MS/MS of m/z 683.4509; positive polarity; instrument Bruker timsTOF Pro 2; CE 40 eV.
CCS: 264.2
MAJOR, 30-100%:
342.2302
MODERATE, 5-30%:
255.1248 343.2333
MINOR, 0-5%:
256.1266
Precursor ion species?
[2M+H]+
Identify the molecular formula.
C19H27N5O
Top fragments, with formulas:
342.2302 C19H28N5O+; 255.1248 C14H15N4O+
What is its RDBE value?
9
Structure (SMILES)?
CCN(Cc1ccc(C(=O)N2CCC(c3nnc[nH]3)C2)cc1)C(C)C
